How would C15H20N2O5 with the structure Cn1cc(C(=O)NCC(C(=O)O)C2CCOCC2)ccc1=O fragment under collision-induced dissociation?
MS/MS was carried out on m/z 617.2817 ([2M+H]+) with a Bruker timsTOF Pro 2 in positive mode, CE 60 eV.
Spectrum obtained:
95.050 [9] "C6H7O+"
136.040 [100] "C7H6NO2+"
139.077 [2] "C8H11O2+"
153.068 [4]
154.051 [13] "C7H8NO3+"
165.068 [7] "C8H9N2O2+"
309.146 [87] "C15H21N2O5+"
CCS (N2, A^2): 231.5
